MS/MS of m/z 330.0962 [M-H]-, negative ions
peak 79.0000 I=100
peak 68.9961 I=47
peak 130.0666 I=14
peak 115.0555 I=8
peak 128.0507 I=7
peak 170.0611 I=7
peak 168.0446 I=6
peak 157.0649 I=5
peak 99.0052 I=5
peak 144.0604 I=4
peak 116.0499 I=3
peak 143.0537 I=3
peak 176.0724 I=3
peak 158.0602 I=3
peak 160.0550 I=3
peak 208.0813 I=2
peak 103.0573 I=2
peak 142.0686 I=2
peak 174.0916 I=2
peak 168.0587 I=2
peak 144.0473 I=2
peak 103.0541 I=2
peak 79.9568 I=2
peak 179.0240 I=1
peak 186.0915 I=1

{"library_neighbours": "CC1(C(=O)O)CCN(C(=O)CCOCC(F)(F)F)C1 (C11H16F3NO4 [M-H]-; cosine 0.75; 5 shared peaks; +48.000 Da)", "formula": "C15H16F3NO4", "name": "2-[2-(2,2,2-trifluoroethoxy)propanoyl]-1,2,3,4-tetrahydroisoquinoline-3-carboxylic acid", "smiles": "c1ccc2c(c1)CN(C(=O)C(C)OCC(F)(F)F)C(C(=O)O)C2", "instrument": "Bruker timsTOF Pro 2", "collision_energy": "60 eV", "ccs": "172.7"}
